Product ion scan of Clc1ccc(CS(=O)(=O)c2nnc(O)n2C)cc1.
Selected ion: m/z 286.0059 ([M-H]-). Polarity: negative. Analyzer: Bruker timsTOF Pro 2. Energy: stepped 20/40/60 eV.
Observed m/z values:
(63.9615,3%)
(113.0239,5%)
(125.0166,67%)
(160.9893,4%)
(188.9780,100%)
(286.0058,22%)
CCS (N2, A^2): 158.2
